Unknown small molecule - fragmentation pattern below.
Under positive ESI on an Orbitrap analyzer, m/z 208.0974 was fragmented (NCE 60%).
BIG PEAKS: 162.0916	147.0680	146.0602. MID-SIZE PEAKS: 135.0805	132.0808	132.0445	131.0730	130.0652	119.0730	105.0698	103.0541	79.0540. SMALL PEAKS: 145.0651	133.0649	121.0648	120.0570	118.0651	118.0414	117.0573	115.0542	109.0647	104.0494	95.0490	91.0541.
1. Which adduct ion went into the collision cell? [M+H]+
2. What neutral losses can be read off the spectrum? CH2O2 (formic acid (or H2O + CO)) to 162.0916
3. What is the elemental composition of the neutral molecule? C11H13NO3
4. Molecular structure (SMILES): COc1cccc2c1CCNC2C(=O)O
